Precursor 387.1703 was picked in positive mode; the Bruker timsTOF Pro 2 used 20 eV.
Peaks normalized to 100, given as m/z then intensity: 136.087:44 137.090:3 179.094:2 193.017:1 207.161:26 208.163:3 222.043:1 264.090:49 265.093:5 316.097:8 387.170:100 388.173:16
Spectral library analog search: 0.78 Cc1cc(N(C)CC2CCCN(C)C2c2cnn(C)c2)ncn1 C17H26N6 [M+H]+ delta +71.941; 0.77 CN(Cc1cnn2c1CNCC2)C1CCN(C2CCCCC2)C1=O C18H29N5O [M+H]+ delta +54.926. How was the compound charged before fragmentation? [M+H]+. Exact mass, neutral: 386.1622. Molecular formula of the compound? C19H23ClN6O. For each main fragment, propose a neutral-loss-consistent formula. 264.090 C13H15ClN3O+; 207.161 C11H19N4+; 136.087 C7H10N3+. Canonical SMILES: CCCN(Cc1nnc(-c2ccccc2Cl)o1)Cc1nnc(C2CC2)n1C.
